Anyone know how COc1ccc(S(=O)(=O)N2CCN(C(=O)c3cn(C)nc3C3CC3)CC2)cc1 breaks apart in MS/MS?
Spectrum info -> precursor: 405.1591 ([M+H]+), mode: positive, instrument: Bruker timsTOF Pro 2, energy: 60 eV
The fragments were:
BIG PEAKS (> 30 %): 121.077 94.066 80.050 149.072 | MID-SIZE PEAKS (5–30 %): 106.053 93.045 108.045 77.039
Collision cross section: 197.8
